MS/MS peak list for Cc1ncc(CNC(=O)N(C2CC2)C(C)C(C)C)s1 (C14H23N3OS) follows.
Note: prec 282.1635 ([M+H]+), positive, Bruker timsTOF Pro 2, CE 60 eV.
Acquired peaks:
dominant: [113.030 [C5H7NS+] / 155.028 [C6H7N2OS+]]
intermediate: [70.996 / 86.007 [C3H4NS+] / 100.022 [C4H6NS+] / 112.022 [C5H6NS+]]
minor: [72.004 / 98.007 [C4H4NS+]]
Ion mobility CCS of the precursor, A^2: 171.7
